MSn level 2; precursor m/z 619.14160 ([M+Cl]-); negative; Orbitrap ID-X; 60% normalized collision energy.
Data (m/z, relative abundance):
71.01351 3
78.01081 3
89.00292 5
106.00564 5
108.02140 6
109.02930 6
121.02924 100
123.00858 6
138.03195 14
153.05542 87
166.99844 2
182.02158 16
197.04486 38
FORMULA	C26H32O15
FRAGMENTS	197.04486 C9H9O5-, 153.05542 C8H9O3-, 121.02924 C7H5O2-
CLASS	Phenylpropanoids and polyketides > Tannins > Hydrolyzable tannins
NAME	Seguinoside F
SMILES	COc1cc(C(=O)OCC2(O)COC(OC3C(Oc4ccc(O)cc4)OC(CO)C(O)C3O)C2O)cc(OC)c1O
